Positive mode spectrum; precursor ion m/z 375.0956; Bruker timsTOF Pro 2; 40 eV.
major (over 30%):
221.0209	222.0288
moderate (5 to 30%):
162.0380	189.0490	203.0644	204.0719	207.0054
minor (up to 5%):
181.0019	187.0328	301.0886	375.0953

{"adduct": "[M+H]+", "formula": "C17H18N4O2S2", "smiles": "c12c(SCc3cc(=O)n(C)c(=O)n3C)nc(C)nc1sc1c2CCC1"}
